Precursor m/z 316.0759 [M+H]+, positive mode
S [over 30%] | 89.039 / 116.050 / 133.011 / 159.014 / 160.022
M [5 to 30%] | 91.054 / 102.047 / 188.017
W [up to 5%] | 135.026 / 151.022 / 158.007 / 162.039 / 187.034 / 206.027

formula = C15H13N3O3S
smiles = O=C1CCC(NC(=O)c2nc(-c3ccccc3)cs2)C(=O)N1
name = N-(2,6-dioxopiperidin-3-yl)-4-phenyl-1,3-thiazole-2-carboxamide
instrument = Bruker timsTOF Pro 2
collision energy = 60 eV
ccs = 176.4
